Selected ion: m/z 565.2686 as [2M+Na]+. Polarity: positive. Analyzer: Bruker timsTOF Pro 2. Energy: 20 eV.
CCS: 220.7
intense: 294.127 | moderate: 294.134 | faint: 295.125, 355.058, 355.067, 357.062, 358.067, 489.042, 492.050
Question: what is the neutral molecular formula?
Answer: C14H19F2NO2
Question: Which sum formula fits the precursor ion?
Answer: C28H38F4N2NaO4+
Question: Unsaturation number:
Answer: 5
